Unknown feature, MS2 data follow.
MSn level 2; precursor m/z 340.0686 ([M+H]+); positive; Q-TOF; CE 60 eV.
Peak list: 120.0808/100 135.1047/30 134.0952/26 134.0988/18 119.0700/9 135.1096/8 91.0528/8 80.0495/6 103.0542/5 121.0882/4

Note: [M+H]+ assumed; M = 340.0686 - 1.0073 = 339.0613 Da.
Taking C15H17NO4S2 from the 96 candidates at 10 ppm (+4.2 ppm error, RDBE 8).
Interpreting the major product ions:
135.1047 C9H13N+, loss of C6H5O4S2
134.0952 C9H12N+, loss of C6H6O4S2
120.0808 C8H10N+, loss of C7H8O4S2
103.0542 C8H7+, loss of C7H11NO4S2
91.0528 C7H7+, loss of C8H11NO4S2
Compound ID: 5-[(2,5-dimethylphenyl)(methyl)sulfamoyl]-3-methylthiophene-2-carboxylic acid; molecular formula C15H17NO4S2; SMILES Cc1ccc(C)c(N(C)S(=O)(=O)c2cc(C)c(C(=O)O)s2)c1
